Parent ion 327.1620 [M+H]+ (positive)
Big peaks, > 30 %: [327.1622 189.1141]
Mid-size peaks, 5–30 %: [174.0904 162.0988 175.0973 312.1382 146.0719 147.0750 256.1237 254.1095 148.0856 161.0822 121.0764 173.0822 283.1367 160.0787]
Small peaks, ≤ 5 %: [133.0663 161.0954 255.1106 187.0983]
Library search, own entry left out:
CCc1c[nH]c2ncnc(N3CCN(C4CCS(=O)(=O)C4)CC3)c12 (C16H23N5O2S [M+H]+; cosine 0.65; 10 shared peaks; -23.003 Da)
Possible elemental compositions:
C10H21ClF2N8 (+0.4 ppm), C18H19FN4O (+1.3 ppm), C17H26O4S (-1.4 ppm); 41 CHNOPSFCl formulas within 10 ppm
Chemical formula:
C18H19FN4O
Write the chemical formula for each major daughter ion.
312.1382 C17H17FN4O+, 175.0973 C9H11N4+, 148.0856 C8H10N3+
Structure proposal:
c1nc(N2CCOC(c3ccccc3F)C2)c2c(CC)c[nH]c2n1
MS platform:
Bruker timsTOF Pro 2
Which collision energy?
40 eV
CCS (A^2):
177.8
